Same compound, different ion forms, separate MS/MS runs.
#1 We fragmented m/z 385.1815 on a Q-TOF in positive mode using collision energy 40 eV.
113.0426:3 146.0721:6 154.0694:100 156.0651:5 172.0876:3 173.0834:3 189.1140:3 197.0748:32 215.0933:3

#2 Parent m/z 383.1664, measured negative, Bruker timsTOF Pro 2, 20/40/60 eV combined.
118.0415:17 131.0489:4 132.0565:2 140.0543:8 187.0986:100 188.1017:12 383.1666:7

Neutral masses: 384.1742 from 385.1815 as [M+H]+, 384.1737 from 383.1664 as [M-H]-.
1. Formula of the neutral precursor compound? C19H24N6OS
2. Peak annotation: from the [M-H]- precursor, 187.0986 C10H11N4-; 140.0543 C7H10NS-; 118.0415 C6H4N3-
3. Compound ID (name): N-[(4-tert-butyl-1,3-thiazol-2-yl)methyl]-4-(5-cyanopyridin-2-yl)piperazine-1-carboxamide
4. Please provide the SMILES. CC(C)(C)c1csc(CNC(=O)N2CCN(c3ccc(C#N)cn3)CC2)n1
